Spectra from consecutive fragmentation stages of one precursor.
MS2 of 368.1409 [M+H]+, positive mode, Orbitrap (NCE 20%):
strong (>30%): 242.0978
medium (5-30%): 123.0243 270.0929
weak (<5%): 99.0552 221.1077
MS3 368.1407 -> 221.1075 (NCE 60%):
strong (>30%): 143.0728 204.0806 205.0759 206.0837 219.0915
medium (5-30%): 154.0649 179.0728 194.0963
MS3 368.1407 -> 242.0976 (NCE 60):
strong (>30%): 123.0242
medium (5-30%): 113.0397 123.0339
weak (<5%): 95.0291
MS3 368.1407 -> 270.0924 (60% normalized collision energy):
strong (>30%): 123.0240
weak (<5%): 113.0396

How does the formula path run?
C20H19FN3O3+ -(C5H6FNO3)-> C15H13N2+
C20H19FN3O3+ -(C5H6N2O2)-> C15H13FNO+
C20H19FN3O3+ -(C4H6N2O)-> C16H13FNO2+
Write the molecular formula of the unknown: C20H18FN3O3
Proposed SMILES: c1(C(=O)NC(Cc2ccccc2)C(=O)Nc2cc(C)on2)ccccc1F
